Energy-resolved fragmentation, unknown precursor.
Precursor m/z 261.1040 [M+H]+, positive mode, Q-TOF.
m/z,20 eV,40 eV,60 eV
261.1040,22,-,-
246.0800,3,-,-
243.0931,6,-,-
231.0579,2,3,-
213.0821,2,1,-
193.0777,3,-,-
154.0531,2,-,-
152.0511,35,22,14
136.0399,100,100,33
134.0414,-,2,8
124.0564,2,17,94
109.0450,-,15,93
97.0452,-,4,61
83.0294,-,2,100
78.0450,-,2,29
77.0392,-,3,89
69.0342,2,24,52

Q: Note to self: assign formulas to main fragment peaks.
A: 152.0511 C8H7FNO+; 136.0399 C7H6NO2+; 124.0564 C7H7FN+; 109.0450 C7H6F+; 97.0452 C6H6F+
Q: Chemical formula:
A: C14H13FN2O2
Q: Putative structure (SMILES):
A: C1CC1c1cc(C(=O)Nc2cc(F)ccc2C)no1
